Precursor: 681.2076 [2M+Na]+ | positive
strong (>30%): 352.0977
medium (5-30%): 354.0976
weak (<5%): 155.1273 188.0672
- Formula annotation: C18H19NO3S
- IHD? 10
- Identify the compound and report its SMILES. Cc1ccsc1C1CC1C(=O)NC(Cc1ccccc1)C(=O)O
- MS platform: Bruker timsTOF Pro 2
- Collision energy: stepped 20/40/60 eV
- Collision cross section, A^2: 258.8
